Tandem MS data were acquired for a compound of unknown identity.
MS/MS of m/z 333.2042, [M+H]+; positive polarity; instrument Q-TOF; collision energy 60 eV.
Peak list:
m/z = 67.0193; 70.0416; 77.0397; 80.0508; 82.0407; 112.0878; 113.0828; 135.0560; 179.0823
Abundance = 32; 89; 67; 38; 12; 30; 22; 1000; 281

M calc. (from [M+H]+): 333.2042 - 1.0073 = 332.1969 Da
Mass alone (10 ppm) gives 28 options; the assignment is C16H24N6O2, error +2.6 ppm, RDBE 8.
Given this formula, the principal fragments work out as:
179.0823 C9H11N2O2+, loss of C7H14N4
135.0560 C7H7N2O+, loss of C9H18N4O
70.0416 C2H4N3+, loss of C14H21N3O2
Product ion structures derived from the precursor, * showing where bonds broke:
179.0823 *C(=O)c1n[nH]c2c1CC(C)OC2C
70.0416 *c1nncn1*
Final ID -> CC1Cc2c(C(=O)N(C)Cc3nncn3C(C)C)n[nH]c2C(C)O1 | C16H24N6O2
